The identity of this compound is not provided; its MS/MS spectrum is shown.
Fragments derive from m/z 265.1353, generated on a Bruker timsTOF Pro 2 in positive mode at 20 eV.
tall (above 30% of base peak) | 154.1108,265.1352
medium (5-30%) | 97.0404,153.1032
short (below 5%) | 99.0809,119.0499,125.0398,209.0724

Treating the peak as [M+H]+ leaves a neutral of 265.1353 - 1.0073 = 264.1280 Da.
Taking C14H17FN2O2 from the 13 candidates at 10 ppm (+2.3 ppm error, RDBE 7).
Going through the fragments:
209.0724 C10H10FN2O2+, loss of butene (C4H8)
154.1108 C8H14N2O+, loss of C6H4FO
Correct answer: CC(C)(C)Cc1nnc(COc2ccccc2F)o1 with formula C14H17FN2O2
